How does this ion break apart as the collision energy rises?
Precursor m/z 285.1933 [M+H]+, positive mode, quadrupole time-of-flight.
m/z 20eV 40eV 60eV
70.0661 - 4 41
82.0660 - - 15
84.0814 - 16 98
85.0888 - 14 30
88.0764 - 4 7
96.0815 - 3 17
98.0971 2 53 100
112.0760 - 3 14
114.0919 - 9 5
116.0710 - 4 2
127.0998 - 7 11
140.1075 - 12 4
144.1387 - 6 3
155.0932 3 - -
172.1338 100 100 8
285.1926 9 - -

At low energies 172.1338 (C9H18NO2+) dominates the spectrum; 98.0971 (C6H12N+) does so at high energies.
For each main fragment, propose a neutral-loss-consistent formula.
172.1338 C9H18NO2+; 140.1075 C8H14NO+; 127.0998 C5H11N4+; 112.0760 C6H10NO+; 98.0971 C6H12N+; 96.0815 C6H10N+; 85.0888 C5H11N+; 84.0814 C5H10N+
Elemental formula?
C13H24N4O3
In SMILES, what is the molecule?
COCC1CN(Cc2nc(N(C)C)no2)CC(C)(C)O1
